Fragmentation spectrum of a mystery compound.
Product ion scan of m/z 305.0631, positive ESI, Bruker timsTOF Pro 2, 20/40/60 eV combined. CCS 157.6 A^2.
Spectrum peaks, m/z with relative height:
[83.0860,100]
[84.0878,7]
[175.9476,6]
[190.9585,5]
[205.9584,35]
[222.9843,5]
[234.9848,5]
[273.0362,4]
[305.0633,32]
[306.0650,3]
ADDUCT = [M+H]+
FORMULA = C11H16N2O4S2
SMILES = COC(=O)c1nscc1S(=O)(=O)N1CCCC1(C)C
